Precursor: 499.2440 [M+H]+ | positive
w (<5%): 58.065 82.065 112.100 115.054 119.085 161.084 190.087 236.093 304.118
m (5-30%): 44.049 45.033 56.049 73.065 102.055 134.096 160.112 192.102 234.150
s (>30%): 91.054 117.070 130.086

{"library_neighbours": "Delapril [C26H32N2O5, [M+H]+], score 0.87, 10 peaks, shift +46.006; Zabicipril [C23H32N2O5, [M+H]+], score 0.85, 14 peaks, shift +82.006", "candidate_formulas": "C27H34N2O7 (+0.2 ppm), C19H32FN10O3P (-2.7 ppm), C30H33F3O3 (-2.9 ppm), C31H31F5 (+4.3 ppm); 123 CHNOPSFCl formulas within 5 ppm", "formula": "C27H34N2O7", "fragments": "130.086 C6H12NO2+, 117.070 C9H9+, 102.055 C4H8NO2+, 91.054 C7H7+, 56.049 C3H6N+", "class": "Carboxylic acids and derivatives / Amino acids, peptides, and analogues", "smiles": "CCOC(=O)C(CCc1ccccc1)NC(C)C(=O)N1Cc2cc(OC)c(OC)cc2CC1C(=O)O", "name": "Moexipril", "instrument": "Orbitrap ID-X", "collision_energy": "NCE 60"}
